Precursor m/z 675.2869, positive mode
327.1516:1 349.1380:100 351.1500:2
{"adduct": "[2M+Na]+", "neutral_mass": "326.1491", "formula": "C16H18N6O2", "rdbe": "11", "instrument": "Bruker timsTOF Pro 2", "collision_energy": "stepped 20/40/60 eV", "ccs": "248.9"}
